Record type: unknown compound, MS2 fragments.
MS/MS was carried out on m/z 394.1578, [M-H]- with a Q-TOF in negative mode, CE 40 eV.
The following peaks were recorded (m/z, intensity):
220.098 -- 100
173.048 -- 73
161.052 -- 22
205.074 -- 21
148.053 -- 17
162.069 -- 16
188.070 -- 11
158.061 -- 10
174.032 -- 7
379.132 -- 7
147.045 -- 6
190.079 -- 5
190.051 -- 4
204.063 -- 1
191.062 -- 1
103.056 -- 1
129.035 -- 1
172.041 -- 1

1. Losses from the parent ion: CH3 (a methyl radical) to 379.132
2. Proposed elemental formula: C22H22FN3O3
3. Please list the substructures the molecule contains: amide, methoxy, benzene ring, imidazole, aryl fluoride
4. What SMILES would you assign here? c1cc(-c2c[nH]c(CNC(=O)C3CC3c3cc(OC)ccc3OC)n2)ccc1F
